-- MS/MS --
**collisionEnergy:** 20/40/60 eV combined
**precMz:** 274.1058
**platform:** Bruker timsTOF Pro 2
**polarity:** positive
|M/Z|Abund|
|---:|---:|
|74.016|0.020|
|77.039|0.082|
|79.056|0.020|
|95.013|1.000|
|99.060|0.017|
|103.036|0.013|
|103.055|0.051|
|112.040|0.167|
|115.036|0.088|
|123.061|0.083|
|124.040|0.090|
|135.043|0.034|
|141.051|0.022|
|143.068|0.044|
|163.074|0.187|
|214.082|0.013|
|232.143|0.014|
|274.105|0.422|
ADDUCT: [M+H-H2O]+
FORMULA: C13H16F3NO3
SMILES: C1CCC(C(F)(F)F)CC1(O)CNC(=O)c1ccco1
NAME: N-{[1-hydroxy-3-(trifluoromethyl)cyclohexyl]methyl}furan-2-carboxamide
